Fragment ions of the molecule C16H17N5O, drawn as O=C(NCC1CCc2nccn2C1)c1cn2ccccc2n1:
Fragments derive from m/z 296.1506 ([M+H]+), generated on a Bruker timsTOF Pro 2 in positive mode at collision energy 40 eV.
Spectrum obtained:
(81.0451; 3) [C4H5N2+]; (95.0605; 2) [C5H7N2+]; (117.0450; 9) [C7H5N2+]; (119.0607; 47) [C7H7N2+]; (121.0759; 3) [C7H9N2+]; (122.0844; 2) [C7H10N2+]; (133.0754; 4) [C8H9N2+]; (135.0924; 34) [C8H11N2+]; (145.0403; 100) [C8H5N2O+]; (153.1011; 3); (178.0980; 52) [C9H12N3O+]; (278.1396; 8) [C16H16N5+]; (296.1509; 11) [C16H18N5O+]
Collision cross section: 170.4
